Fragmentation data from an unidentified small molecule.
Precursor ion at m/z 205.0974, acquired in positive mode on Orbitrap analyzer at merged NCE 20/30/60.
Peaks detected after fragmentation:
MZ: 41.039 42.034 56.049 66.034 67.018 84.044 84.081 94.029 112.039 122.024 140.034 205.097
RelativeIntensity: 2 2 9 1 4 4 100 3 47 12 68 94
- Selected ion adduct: [M+H]+
- Neutral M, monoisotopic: 204.0899
- Formula, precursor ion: C11H13N2O2+
- Main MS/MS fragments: 122.024 C6H4NO2+, 112.039 C5H6NO2+, 84.081 C5H10N+
- Annotate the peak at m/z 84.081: C5H10N+
- Name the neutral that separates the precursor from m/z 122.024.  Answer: C5H9N
- Empirical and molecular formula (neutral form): C11H12N2O2
- Anyone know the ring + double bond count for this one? 7
- Groups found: lactam; pyridine; pyrrolidine
- Translate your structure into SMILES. O=C1c2cccnc2OCC2CCCN12
